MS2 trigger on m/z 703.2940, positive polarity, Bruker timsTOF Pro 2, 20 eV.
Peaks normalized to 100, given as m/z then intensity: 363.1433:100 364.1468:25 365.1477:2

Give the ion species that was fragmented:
[2M+Na]+
Formula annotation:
C18H20N4O3
Precursor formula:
C36H40N8NaO6+
Fragment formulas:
363.1433 C18H20N4NaO3+
